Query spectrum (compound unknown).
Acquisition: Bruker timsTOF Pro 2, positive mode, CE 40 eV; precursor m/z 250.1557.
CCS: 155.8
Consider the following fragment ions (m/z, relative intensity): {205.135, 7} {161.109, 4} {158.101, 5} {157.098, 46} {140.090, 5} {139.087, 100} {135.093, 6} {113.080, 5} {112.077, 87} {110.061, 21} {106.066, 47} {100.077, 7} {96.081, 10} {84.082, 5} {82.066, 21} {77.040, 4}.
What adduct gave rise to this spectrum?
[M+H]+
Seeing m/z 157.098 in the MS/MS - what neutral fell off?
C6H7N
Elemental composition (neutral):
C13H19N3O2
Groups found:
amide, alcohol, tertiary amine, pyridine, piperidine
Write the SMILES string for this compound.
NC(=O)C1(O)CCCN(CCc2ccncc2)C1
